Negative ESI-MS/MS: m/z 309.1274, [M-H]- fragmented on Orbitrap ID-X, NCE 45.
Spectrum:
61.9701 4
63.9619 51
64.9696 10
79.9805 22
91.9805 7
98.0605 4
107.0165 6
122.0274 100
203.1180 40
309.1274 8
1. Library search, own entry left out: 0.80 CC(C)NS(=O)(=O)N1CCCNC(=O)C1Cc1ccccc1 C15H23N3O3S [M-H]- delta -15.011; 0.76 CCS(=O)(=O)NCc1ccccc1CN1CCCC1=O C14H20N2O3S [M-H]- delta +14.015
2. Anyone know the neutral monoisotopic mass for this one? 310.1351
3. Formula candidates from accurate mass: C14H24ClFO4 (-0.1 ppm), C13H24F2N2S2 (-0.7 ppm), C15H22N2O3S (-1.4 ppm), C16H23O4P (+4.1 ppm); 18 CHNOPSFCl formulas within 5 ppm
4. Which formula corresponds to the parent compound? C15H22N2O3S
5. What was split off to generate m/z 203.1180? C3H6O2S
6. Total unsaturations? 6
7. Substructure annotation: lactam; sulfonamide; benzene ring
8. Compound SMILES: CCCS(=O)(=O)NCC1CC(=O)N(Cc2ccccc2)C1
